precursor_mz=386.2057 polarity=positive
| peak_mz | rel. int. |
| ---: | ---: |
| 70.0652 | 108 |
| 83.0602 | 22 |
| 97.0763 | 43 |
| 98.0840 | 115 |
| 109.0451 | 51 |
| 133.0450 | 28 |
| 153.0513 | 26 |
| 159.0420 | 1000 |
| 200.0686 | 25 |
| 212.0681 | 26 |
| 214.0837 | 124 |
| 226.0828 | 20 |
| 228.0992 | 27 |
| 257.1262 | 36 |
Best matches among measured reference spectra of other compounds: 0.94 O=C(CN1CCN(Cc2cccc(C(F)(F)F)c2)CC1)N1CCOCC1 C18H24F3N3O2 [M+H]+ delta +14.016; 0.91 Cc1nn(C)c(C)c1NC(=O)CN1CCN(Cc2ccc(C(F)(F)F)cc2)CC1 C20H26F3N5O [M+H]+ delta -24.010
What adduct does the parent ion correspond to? [M+H]+
Possible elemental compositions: C14H24FN9O3 (-0.5 ppm), C16H36ClN3OS2 (-1.1 ppm), C19H26F3N3O2 (+1.8 ppm), C11H28ClN9O4 (+8.2 ppm); 62 CHNOPSFCl formulas within 10 ppm
Which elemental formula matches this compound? C19H26F3N3O2
Proposed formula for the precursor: C19H27F3N3O2+
Enter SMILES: CC1CN(C(=O)CN2CCN(Cc3cccc(C(F)(F)F)c3)CC2)CCO1
MS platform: Bruker timsTOF Pro 2
Which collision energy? 60 eV
CCS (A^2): 190.2
